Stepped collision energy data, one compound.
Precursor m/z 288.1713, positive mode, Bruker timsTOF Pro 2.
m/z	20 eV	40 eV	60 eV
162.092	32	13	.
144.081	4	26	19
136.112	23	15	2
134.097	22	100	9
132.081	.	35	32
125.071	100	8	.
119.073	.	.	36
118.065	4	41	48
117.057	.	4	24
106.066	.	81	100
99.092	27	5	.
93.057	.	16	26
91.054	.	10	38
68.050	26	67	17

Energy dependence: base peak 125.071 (C6H9N2O+) at low CE -> 106.066 (C7H8N+) at high CE.
Adduct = [M+H]+
Formula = C16H21N3O2
Smiles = CCCc1ccccc1NC(=O)C(=O)N(C)C(C)CC#N
